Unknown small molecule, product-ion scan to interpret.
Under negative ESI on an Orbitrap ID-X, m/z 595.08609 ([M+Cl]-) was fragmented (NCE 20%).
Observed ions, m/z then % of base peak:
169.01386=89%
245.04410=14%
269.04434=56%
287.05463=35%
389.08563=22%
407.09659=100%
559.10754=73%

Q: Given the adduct [M+Cl]-, what is the neutral mass? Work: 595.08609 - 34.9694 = 560.1167 Da.
407 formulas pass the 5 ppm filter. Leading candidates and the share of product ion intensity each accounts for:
C28H27ClFO7P 0.0 ppm, 100%
C22H20F4N4O9 +0.1 ppm, 100%
C26H24O14 +0.1 ppm, 100%
C26H15F3N8O4 -0.3 ppm, 100%
C21H21N8O9P -0.4 ppm, 100%
Fragment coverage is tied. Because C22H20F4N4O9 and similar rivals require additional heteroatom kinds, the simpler C26H24O14 is chosen (+0.1 ppm; RDBE 15).
Working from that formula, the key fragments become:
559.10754 C26H23O14-, loss of hydrogen chloride (ClH)
169.01386 C7H5O5-, loss of C19H19ClO9; gallate
These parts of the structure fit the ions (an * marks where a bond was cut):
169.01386 *OC(=O)c1cc(O)c(O)c(O)c1
Can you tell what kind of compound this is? Organic oxygen compounds > Organooxygen compounds > Carbohydrates and carbohydrate conjugates
So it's O=C(OC1C(c2c(O)cc(O)c(C(=O)c3ccc(O)cc3)c2O)OC(CO)C(O)C1O)c1cc(O)c(O)c(O)c1, which fits C26H24O14.
